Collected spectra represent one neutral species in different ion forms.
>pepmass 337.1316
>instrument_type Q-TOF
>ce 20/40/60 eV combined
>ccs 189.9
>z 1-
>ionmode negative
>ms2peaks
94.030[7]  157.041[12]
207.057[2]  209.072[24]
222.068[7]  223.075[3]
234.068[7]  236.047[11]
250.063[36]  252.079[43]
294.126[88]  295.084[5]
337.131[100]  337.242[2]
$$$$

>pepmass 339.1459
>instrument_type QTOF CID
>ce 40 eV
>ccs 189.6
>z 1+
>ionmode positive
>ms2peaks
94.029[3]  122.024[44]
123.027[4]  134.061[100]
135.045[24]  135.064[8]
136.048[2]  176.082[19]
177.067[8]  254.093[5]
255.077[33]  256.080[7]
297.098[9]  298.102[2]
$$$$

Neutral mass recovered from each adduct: 338.1389 from 337.1316 as [M-H]-; 338.1386 from 339.1459 as [M+H]+.
formula: C18H18N4O3
fragments: from the [M+H]+ precursor, 297.098 C15H13N4O3+; 176.082 C9H10N3O+; 135.045 C8H7O2+; 134.061 C8H8NO+; 122.024 C6H4NO2+
smiles: Cc1cc(-c2nnco2)ccc1NC(=O)c1ccc(OC(C)C)nc1
